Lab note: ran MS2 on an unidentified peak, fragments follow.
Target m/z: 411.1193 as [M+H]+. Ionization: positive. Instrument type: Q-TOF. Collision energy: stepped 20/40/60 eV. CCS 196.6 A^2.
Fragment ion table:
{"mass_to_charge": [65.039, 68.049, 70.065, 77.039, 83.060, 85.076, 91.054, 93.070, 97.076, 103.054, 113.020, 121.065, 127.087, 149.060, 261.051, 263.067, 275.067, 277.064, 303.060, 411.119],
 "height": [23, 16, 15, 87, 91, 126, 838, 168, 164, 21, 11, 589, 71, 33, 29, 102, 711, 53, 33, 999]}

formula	C19H20F2N2O4S
smiles	Cc1cccc(OCC(=O)N2CCN(S(=O)(=O)c3ccc(F)c(F)c3)CC2)c1
